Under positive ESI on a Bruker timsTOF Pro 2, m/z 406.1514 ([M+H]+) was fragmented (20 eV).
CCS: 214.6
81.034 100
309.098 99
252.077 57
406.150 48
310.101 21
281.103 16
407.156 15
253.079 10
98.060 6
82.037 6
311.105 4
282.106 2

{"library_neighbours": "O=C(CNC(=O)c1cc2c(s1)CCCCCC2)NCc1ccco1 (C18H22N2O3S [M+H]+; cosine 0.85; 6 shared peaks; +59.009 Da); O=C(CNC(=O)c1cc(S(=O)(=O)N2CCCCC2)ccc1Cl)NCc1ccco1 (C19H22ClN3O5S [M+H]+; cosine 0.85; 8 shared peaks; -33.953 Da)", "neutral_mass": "405.1437", "formula": "C21H19N5O4", "smiles": "Cn1c(=O)[nH]c2ncc(-c3cccc(C(=O)NCC(=O)NCc4ccco4)c3)cc21"}
